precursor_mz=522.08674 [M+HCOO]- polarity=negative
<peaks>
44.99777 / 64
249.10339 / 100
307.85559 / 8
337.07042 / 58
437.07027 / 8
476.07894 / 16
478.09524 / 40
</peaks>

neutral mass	477.0883
formula	C21H15F4N5O2S
class	Azolidines / Imidazolidines
groups	amide, lactam, aniline nitrogen, nitrile, benzene ring, pyridine, trifluoromethyl
name	apalutamide
smiles	CNC(=O)c1ccc(N2C(=S)N(c3cnc(C#N)c(C(F)(F)F)c3)C(=O)C23CCC3)cc1F
instrument	Orbitrap ID-X
collision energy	15% (normalized)
